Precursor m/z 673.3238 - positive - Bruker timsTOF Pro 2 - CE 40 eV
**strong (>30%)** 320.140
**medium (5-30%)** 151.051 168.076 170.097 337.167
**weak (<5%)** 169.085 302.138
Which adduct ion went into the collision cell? [2M+H]+. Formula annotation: C19H20N4O2. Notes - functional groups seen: amide, primary amine, benzene ring, pyrazole. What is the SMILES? NCC(NC(=O)c1cc2n(n1)CCCO2)c1ccc2ccccc2c1.
